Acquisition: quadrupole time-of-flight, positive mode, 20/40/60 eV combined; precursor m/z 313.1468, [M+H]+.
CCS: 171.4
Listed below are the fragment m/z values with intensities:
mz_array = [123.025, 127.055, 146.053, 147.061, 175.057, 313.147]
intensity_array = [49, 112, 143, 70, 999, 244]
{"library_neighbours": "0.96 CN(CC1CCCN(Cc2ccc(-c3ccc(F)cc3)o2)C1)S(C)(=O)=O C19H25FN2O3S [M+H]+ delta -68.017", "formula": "C17H17FN4O", "fragments": "175.057 C11H8FO+, 147.061 C10H8F+, 146.053 C10H7F+", "smiles": "Fc1ccc(-c2ccc(CNC3CCc4ncnn4C3)o2)cc1"}
